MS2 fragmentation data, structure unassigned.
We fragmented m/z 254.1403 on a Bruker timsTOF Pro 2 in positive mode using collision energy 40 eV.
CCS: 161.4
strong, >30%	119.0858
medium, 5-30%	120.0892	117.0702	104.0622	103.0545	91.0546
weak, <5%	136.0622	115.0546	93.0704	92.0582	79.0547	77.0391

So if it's [M+H]+, the molecule itself is 254.1403 - 1.0073 = 253.1330 Da.
The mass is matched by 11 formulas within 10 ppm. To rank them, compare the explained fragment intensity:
C14H15N5 +1.1 ppm, 95%
C11H16FN5O -3.4 ppm, 95%
C13H20ClN3 -6.1 ppm, 93%
C13H19NO4 +6.4 ppm, 93%
C8H17F2N5O2 -7.9 ppm, 71%
Fragment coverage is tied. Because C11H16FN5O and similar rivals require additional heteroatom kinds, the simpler C14H15N5 is chosen (+1.1 ppm; RDBE 10).
Product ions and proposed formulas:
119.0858 C9H11+, loss of C5H5N5
117.0702 C9H9+, loss of C5H7N5
104.0622 C8H8+, loss of C6H8N5
103.0545 C8H7+, loss of C6H9N5
91.0546 C7H7+, loss of C7H9N5; benzyl/tropylium
77.0391 C6H5+, loss of C8H11N5; phenyl
Observed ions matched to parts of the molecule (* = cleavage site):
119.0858 *Cc1cc(C)ccc1C
117.0702 *Cc1cc(C)ccc1C
104.0622 *c1cc(C)ccc1C
103.0545 *c1cc(C)ccc1C
Candidate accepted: Cc1ccc(C)c(Cn2cnc3c(N)ncnc32)c1, C14H15N5.
